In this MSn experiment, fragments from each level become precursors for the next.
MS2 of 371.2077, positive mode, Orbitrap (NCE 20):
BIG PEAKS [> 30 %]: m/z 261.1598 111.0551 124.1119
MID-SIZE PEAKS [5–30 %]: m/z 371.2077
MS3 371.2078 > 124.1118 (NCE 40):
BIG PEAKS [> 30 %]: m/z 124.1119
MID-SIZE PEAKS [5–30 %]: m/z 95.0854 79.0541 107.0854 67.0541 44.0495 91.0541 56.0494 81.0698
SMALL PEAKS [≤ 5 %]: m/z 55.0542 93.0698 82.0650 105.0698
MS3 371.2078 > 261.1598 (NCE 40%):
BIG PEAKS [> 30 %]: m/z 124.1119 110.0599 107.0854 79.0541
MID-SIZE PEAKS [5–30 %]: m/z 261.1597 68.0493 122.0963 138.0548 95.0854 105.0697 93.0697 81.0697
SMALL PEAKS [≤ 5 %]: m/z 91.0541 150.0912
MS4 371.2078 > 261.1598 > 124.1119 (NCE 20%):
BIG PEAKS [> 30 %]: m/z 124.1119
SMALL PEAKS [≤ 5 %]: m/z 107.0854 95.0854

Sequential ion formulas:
C20H27N4O3+ -(C12H13N3O3)-> C8H14N+
C20H27N4O3+ -(C5H6N2O)-> C15H21N2O2+ -(C7H7NO2)-> C8H14N+
Question: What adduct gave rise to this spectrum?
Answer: [M+H]+
Question: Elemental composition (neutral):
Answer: C20H26N4O3
Question: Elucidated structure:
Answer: Cc1cnc(OCC23CCCC2CN(C(=O)Cc2c(C)noc2C)C3)nc1
